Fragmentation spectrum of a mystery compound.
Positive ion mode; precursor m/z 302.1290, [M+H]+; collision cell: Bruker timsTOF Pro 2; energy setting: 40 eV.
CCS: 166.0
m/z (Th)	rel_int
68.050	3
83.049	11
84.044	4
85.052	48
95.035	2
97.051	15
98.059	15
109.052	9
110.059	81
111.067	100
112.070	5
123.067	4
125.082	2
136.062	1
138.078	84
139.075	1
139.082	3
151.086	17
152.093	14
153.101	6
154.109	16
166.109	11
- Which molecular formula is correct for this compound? C11H19N5O3S
- Predicted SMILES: O=S(=O)(CC1CCOC1)N1CCN(c2nc[nH]n2)CC1
